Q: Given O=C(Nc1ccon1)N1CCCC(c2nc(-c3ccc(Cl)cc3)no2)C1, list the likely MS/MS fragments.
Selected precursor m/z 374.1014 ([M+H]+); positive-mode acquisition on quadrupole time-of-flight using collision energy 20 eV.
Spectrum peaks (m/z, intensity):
# mass/charge	Relative	Ion
84.082	5	C5H10N+
94.066	3	C6H8N+
111.020	13	C4H3N2O2+
112.077	9	C6H10NO+
138.056	4
165.022	4	C8H6ClN2+
179.002	11	C8H4ClN2O+
262.075	29	C13H13ClN3O+
264.091	100	C13H15ClN3O+
290.070	35	C14H13ClN3O2+
374.103	12	C17H17ClN5O3+
